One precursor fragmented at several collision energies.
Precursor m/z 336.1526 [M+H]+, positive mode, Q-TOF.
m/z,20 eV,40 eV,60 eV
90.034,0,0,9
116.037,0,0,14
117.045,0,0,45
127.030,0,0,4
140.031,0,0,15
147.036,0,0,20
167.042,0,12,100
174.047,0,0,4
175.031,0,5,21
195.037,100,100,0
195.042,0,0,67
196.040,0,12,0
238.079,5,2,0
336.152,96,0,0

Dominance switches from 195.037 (C9H5F2N2O+) to 167.042 (C8H5F2N2+) across the collision energy range.
fragments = 195.037 C9H5F2N2O+, 167.042 C8H5F2N2+, 147.036 C8H4FN2+, 117.045 C7H5N2+, 116.037 C7H4N2+
formula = C17H19F2N3O2
smiles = O=C(c1ccc2[nH]c(C(F)F)nc2c1)N1CCOCC1C1CCC1
name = 5-(3-cyclobutylmorpholine-4-carbonyl)-2-(difluoromethyl)-1H-1,3-benzodiazole
